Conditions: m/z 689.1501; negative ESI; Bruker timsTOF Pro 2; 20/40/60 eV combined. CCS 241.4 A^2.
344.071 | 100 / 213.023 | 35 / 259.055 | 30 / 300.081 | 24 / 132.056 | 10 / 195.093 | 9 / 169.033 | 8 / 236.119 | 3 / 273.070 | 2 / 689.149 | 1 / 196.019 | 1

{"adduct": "[2M-H]-", "formula": "C16H15N3O4S", "groups": "carboxylic acid; nitrile; sulfonamide; benzene ring; pyridine", "smiles": "Cc1cc(S(=O)(=O)NCc2ccc(C#N)cn2)cc(C(=O)O)c1C"}
